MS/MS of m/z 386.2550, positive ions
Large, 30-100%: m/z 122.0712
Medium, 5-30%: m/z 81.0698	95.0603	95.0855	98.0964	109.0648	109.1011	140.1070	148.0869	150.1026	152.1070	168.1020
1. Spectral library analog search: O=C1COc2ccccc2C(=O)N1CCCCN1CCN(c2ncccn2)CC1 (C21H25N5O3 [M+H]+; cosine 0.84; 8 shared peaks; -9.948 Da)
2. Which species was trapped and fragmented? [M+H]+
3. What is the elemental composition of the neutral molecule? C21H31N5O2
4. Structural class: Organoheterocyclic compounds > Diazinanes > Piperazines
5. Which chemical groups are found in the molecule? imide; tertiary amine; piperazine; pyrimidine
6. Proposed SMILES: O=C1CC2(CCCC2)CC(=O)N1CCCCN1CCN(c2ncccn2)CC1
7. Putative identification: buspirone
8. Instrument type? Orbitrap ID-X
9. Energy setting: NCE 60
